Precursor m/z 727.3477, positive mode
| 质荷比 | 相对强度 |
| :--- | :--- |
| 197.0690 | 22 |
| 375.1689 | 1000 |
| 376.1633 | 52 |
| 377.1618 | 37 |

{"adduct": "[2M+Na]+", "formula": "C21H24N2O3", "fragments": "375.1689 C21H24N2NaO3+", "smiles": "O(CC1CC1)c1cc(OC)ccc1C(=O)NCC1(c2ccccn2)CC1", "instrument": "Bruker timsTOF Pro 2", "collision_energy": "40 eV", "ccs": "277.0"}
